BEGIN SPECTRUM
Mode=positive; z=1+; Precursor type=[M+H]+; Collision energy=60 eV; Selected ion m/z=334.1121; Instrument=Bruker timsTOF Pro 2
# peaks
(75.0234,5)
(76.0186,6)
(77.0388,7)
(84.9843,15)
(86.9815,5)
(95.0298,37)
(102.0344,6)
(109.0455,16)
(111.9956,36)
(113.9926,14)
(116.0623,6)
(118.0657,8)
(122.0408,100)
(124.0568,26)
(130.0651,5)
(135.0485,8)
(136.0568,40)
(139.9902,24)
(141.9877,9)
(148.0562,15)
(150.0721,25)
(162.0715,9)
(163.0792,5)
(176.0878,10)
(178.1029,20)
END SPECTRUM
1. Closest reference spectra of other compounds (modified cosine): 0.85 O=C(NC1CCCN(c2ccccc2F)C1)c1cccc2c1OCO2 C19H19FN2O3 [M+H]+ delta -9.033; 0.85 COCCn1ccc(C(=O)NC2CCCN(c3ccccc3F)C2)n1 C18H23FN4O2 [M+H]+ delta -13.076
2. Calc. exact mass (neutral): 333.1044
3. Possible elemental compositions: C17H17ClFN3O (+1.2 ppm), C11H21F2NO6S (-2.8 ppm), C17H20ClN3S (-5.5 ppm), C10H14ClF2N9 (+5.8 ppm), C10H22ClFN3O4P (+8.3 ppm); 63 CHNOPSFCl formulas within 10 ppm
4. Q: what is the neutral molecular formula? C17H17ClFN3O
5. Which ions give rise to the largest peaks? 150.0721 C9H9FN+, 136.0568 C8H7FN+, 124.0568 C7H7FN+, 122.0408 C7H5FN+, 95.0298 C6H4F+
6. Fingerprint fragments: 109.0455 = fluorobenzyl
7. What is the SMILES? O=C(NC1CCCN(c2ccccc2F)C1)c1ccncc1Cl
8. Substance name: 3-chloro-N-[1-(2-fluorophenyl)piperidin-3-yl]pyridine-4-carboxamide
